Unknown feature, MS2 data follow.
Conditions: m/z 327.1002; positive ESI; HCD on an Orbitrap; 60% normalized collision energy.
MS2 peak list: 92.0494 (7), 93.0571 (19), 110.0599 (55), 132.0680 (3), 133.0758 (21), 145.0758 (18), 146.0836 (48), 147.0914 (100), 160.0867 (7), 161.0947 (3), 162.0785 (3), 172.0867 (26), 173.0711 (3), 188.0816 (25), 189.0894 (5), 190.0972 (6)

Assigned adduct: [M+H]+. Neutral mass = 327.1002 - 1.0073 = 326.0929 Da.
formula_candidates=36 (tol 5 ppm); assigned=C17H15ClN4O; error=-1.6 ppm; rdbe=12
Working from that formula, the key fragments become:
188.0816 C10H10N3O+, loss of C7H6ClN
172.0867 C10H10N3+, loss of C7H6ClNO
160.0867 C9H10N3+, loss of C8H6ClNO
147.0914 C9H11N2+, loss of C8H5ClN2O
146.0836 C9H10N2+, loss of C8H6ClN2O
145.0758 C9H9N2+, loss of C8H7ClN2O
133.0758 C8H9N2+, loss of C9H7ClN2O
Assigned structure c1ccc(C=NNC(=O)c2c(C)nc3ccc(C)cn23)cc1Cl; molecular formula C17H15ClN4O.
